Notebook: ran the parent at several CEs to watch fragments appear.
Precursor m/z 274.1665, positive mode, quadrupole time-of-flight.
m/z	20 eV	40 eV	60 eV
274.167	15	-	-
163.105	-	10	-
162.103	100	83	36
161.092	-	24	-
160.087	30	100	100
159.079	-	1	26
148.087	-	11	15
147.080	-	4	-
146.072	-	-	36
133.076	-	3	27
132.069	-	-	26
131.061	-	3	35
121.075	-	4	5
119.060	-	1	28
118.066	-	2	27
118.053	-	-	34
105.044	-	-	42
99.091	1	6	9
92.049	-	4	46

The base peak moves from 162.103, C9H12N3+, at the lowest energy to 160.087, C9H10N3+, at the highest.
ADDUCT: [M+H]+
FRAGMENTS: 162.103 C9H12N3+; 160.087 C9H10N3+; 148.087 C8H10N3+; 146.072 C8H8N3+; 131.061 C8H7N2+; 92.049 C6H6N+
FORMULA: C14H19N5O
SMILES: Cc1nn(C)c2ncc(CN3CC(=O)NC(C)C3)cc12
